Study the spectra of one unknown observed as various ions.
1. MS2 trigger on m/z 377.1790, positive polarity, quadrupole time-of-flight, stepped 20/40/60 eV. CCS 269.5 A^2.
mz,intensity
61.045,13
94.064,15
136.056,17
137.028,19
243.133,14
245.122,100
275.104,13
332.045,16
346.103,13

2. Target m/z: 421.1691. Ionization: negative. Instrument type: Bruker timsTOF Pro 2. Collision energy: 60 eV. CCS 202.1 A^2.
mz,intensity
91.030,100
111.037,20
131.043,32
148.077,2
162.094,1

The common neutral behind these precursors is 376.1717 from 377.1790 as [M+H]+; 376.1709 from 421.1691 as [M+HCOO]-.
Molecular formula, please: C19H22F2N4O2. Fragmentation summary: from the [M+H]+ precursor, 245.122 C10H15F2N4O+; 94.064 C6H8N+. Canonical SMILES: C(Cc1ccccc1)C(=O)N1CCC(NC(=O)c2cn(C)nc2C(F)F)C1.
